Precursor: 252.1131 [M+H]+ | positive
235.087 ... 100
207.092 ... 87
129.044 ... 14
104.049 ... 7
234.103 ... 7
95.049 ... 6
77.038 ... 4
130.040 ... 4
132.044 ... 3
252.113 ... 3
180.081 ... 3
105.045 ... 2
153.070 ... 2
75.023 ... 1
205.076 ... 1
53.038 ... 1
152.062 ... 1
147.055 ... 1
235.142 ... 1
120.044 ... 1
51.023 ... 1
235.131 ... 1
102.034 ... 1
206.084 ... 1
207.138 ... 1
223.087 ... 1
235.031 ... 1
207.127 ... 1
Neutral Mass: 251.1059
Candidate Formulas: C15H13N3O (-0.2 ppm), C7H17N5O3S (+2.4 ppm), C12H14FN3O2 (-4.7 ppm); 5 CHNOPSFCl formulas within 5 ppm
Formula: C15H13N3O
Fragments: 235.087 C15H11N2O+; 234.103 C15H12N3+; 207.092 C14H11N2+; 132.044 C8H6NO+; 129.044 C8H5N2+; 104.049 C7H6N+; 77.038 C6H5+
Neutral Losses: H3N (ammonia) to 235.087; H2O (water) to 234.103; CH3NO (formamide (or NH3 + CO)) to 207.092
Smiles: c1ccccc1C1=NC(N)C(=O)Nc2ccccc21
Instrument: Orbitrap ID-X, MSn scans merged into one pseudo-MS2
Collision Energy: NCE 15/20/40/60 merged
